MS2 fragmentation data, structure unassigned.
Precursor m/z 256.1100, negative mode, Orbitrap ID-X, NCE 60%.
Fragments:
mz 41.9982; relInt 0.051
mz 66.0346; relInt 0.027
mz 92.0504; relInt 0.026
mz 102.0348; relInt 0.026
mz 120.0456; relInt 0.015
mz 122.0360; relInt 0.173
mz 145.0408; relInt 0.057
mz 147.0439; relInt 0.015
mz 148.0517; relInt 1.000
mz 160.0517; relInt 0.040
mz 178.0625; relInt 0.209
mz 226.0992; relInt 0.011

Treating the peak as [M-H]- leaves a neutral of 256.1100 + 1.0073 = 257.1173 Da.
5 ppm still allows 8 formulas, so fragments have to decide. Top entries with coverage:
C8H21Cl2N5 -0.5 ppm, 72%
C7H15N9S +0.6 ppm, 17%
C11H16FN3O3 -1.1 ppm, 94%
C6H17ClFN7O +2.2 ppm, 85%
C14H15N3O2 +3.3 ppm, 100%
Highest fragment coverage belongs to C14H15N3O2, which deviates by +3.3 ppm and has RDBE 9.
So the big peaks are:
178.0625 C8H8N3O2-, loss of benzene (C6H6)
148.0517 C7H6N3O-, loss of C7H8O
145.0408 C8H5N2O-, loss of C6H9NO
122.0360 C5H4N3O-, loss of C9H10O
41.9982 CNO-, loss of C13H14N2O; cyanate
Bond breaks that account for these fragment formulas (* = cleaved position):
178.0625 *C(=O)Nc1cc(C2CCCO2)n[nH]1
Correct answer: O=C(Nc1cc(C2CCCO2)n[nH]1)c1ccccc1 with formula C14H15N3O2
